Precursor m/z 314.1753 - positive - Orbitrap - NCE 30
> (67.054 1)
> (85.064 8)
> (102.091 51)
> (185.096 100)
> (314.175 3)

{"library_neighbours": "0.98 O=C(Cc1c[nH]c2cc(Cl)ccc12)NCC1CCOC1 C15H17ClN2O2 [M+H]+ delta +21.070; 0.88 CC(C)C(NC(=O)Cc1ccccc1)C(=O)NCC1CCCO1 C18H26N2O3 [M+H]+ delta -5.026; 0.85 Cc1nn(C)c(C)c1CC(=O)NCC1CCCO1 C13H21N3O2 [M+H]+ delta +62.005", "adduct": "[M+H]+", "formula": "C19H23NO3", "fragments": "185.096 C13H13O+, 102.091 C5H12NO+, 85.064 C5H9O+", "rdbe": "9", "smiles": "c1(C(C)C(=O)NCC2CCCO2)ccc2cc(OC)ccc2c1"}
